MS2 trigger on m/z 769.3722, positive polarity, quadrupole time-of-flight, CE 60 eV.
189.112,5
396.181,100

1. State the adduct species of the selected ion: [2M+Na]+
2. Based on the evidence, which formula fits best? C19H24FN5O2
